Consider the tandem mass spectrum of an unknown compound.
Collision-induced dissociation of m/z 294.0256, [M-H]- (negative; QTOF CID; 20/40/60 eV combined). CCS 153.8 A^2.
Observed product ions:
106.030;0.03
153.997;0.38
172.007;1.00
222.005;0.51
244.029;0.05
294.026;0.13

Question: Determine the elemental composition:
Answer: C10H11F2NO5S
Question: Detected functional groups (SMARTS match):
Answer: carboxylic acid; sulfonamide; benzene ring
Question: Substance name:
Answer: 3-[2-(difluoromethoxy)benzenesulfonamido]propanoic acid
Question: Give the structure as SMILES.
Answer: O=C(O)CCNS(=O)(=O)c1ccccc1OC(F)F
